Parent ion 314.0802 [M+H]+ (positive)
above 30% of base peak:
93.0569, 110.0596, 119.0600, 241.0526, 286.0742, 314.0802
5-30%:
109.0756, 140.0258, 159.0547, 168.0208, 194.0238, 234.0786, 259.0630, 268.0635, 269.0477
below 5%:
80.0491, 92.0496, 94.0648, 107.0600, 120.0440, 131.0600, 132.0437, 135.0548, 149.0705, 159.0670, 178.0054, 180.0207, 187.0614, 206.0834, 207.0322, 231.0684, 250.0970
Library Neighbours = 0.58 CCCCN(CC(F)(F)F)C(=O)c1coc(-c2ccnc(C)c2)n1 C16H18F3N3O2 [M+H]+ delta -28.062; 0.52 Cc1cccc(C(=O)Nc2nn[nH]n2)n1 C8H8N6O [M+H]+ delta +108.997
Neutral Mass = 313.0730
Formula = C15H12ClN5O
Groups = amide; benzene ring; pyridine; aryl chloride
Smiles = O=C(NCc1ccccn1)c1cn(-c2cccc(Cl)c2)nn1
Name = 1-(3-chlorophenyl)-N-(pyridin-2-ylmethyl)-1H-1,2,3-triazole-4-carboxamide
Instrument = Orbitrap ID-X
Collision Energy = NCE 20%
